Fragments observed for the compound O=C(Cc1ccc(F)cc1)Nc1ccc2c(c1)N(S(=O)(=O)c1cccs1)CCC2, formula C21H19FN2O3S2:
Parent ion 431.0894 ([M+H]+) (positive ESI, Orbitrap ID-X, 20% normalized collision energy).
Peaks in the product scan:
147.0915  2 "C9H11N2+"; 231.0951  10; 259.0349  2; 283.1244  100 "C17H16FN2O+"; 284.1320  6 "C17H17FN2O+"; 367.1272  16; 431.0893  38 "C21H20FN2O3S2+"
